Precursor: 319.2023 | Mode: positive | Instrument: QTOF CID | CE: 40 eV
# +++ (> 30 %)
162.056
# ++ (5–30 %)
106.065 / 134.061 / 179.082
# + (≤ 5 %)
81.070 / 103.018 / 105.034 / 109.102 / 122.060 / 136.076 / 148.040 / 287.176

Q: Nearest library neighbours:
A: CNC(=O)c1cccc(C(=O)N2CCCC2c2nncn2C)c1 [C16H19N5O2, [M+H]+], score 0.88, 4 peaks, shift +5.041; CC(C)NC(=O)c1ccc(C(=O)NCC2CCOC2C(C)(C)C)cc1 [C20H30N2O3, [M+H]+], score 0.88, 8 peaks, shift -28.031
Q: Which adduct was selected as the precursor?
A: [M+H]+
Q: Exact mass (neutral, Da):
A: 318.1943
Q: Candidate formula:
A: C18H26N2O3
Q: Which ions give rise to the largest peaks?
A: 162.056 C9H8NO2+, 134.061 C8H8NO+, 106.065 C7H8N+
Q: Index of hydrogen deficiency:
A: 7
Q: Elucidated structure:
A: c1c(C(=O)NC)cccc1C(=O)NCC1(CCOC)CCCC1
